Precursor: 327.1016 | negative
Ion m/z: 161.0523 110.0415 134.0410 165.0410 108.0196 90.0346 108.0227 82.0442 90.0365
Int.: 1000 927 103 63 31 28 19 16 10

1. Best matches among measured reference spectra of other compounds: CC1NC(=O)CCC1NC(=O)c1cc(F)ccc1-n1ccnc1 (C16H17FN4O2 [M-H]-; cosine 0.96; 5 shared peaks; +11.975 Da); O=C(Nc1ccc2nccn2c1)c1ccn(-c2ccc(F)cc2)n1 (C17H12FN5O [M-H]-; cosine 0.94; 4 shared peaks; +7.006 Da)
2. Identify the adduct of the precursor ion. [M-H]-
3. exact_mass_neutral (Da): 328.1084
4. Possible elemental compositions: C17H25ClS2 (+0.8 ppm), C15H13FN6O2 (+1.4 ppm), C9H18ClFN6O4 (+8.1 ppm); 67 CHNOPSFCl formulas within 10 ppm
5. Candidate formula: C15H13FN6O2
6. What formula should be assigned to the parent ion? C15H12FN6O2-
7. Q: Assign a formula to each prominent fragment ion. 165.0410 C6H5N4O2-; 161.0523 C9H6FN2-; 108.0196 C4H2N3O-
8. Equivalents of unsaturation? 12
9. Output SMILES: O=C(CNC(=O)c1ccn(-c2cccc(F)c2)n1)Nc1cn[nH]c1
10. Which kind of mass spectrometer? Bruker timsTOF Pro 2
11. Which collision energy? 40 eV
12. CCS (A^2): 183.4
